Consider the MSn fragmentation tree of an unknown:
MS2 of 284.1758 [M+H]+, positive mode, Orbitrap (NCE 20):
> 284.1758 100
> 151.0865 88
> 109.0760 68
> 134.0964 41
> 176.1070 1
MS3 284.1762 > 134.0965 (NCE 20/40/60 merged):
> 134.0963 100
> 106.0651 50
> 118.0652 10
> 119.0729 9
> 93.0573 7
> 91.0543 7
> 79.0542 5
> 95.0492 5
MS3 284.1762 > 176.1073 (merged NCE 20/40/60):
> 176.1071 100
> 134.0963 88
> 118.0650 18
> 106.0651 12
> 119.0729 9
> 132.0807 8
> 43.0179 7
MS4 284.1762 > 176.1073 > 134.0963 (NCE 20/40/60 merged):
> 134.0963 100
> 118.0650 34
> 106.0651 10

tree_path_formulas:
C17H22N3O+ -(C8H10N2O)-> C9H12N+
C17H22N3O+ -(C6H8N2)-> C11H14NO+ -(C2H2O)-> C9H12N+
FORMULA: C17H21N3O
SMILES: Cc1n[nH]c(C)c1CCC(=O)N1CC(C)c2ccccc21
